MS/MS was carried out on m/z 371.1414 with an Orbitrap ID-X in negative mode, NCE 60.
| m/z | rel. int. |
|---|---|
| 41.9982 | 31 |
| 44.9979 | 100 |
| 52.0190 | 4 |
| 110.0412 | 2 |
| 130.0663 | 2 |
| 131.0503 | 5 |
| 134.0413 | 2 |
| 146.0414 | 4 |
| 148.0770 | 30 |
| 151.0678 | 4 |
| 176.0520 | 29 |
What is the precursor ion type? [M+HCOO]-
Formula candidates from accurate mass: C10H21F2N6O2P (+0.1 ppm), C19H19FN2O2 (+0.4 ppm), C20H23O2P (-1.1 ppm), C9H17F3N8O2 (+1.7 ppm), C16H23ClF4 (+2.3 ppm); 21 CHNOPSFCl formulas within 5 ppm
Elemental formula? C19H19FN2O2
Write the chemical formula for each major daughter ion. 176.0520 C10H7FNO-; 151.0678 C8H8FN2-; 148.0770 C9H10NO-; 146.0414 C9H5FN-; 131.0503 C9H7O-; 52.0190 C3H2N-; 41.9982 CNO-
Assign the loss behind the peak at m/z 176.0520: C10H13NO3
Notable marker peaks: 41.9982 = cyanate
2D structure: c1cc(N2CC(NC(=O)CCc3ccccc3)CC2=O)ccc1F
Structure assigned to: N-[1-(4-fluorophenyl)-5-oxopyrrolidin-3-yl]-3-phenylpropanamide
